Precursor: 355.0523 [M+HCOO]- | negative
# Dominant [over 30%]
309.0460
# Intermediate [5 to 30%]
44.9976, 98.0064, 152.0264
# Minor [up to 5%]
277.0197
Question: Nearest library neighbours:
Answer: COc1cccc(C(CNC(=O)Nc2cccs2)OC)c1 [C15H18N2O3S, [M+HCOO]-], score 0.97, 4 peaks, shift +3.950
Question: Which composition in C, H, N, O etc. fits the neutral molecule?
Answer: C14H15ClN2O2S
Question: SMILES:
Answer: COC(CNC(=O)Nc1cccs1)c1ccccc1Cl
Question: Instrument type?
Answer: Orbitrap ID-X
Question: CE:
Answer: NCE 15%
